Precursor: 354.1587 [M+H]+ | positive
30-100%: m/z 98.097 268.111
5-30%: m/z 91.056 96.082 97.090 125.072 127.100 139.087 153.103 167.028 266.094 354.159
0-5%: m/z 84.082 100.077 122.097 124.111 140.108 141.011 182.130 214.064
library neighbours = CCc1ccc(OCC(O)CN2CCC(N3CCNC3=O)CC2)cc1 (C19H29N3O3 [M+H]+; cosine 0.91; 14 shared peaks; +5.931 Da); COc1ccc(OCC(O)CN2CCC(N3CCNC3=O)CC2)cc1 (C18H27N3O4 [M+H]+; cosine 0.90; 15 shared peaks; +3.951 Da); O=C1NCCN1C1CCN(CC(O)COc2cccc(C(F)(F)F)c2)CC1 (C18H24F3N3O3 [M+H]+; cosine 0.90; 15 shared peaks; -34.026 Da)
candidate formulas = C17H24ClN3O3 (+2.3 ppm), C13H17F2N9O (-2.8 ppm), C15H20F5N3O (-3.5 ppm), C18H19N5O3 (+7.5 ppm); 55 CHNOPSFCl formulas within 10 ppm
formula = C17H24ClN3O3
smiles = O=C1NCCN1C1CCN(CC(O)COc2ccc(Cl)cc2)CC1
instrument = Bruker timsTOF Pro 2
collision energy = 40 eV
ccs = 186.5
